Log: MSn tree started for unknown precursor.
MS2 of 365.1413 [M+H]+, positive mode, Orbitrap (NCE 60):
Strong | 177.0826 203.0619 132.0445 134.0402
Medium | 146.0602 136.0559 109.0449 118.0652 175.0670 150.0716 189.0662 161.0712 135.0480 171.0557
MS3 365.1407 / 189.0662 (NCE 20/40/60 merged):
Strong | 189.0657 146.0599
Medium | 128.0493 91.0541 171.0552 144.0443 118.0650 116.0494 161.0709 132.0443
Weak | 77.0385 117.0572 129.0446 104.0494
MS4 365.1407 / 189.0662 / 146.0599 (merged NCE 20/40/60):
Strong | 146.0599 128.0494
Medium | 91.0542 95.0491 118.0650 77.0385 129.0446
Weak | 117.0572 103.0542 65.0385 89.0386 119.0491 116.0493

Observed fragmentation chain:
C20H18FN4O2+, minus C10H9FN2 gives C10H9N2O2+, minus CHNO gives C9H8NO+
Question: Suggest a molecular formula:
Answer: C20H17FN4O2
Question: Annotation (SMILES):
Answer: O=C(Nc1ccc2c(c1)C(=O)NCC2)c1cc(-c2ccc(F)cc2)nn1C
